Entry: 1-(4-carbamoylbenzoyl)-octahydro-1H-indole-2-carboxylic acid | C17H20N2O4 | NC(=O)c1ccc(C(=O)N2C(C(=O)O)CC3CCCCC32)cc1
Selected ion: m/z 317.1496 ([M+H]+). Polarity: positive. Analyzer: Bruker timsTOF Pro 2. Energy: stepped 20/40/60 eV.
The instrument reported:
75.023[0.094] [C6H3+]
81.070[0.028] [C6H9+]
92.050[0.043] [C6H6N+]
103.018[0.497] [C7H3O+]
120.045[0.155] [C7H6NO+]
124.112[0.219] [C8H14N+]
148.040[1.000] [C8H6NO2+]
165.067[0.028] [C8H9N2O2+]
271.145[0.241] [C16H19N2O2+]
317.150[0.147] [C17H21N2O4+]
CCS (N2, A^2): 176.0
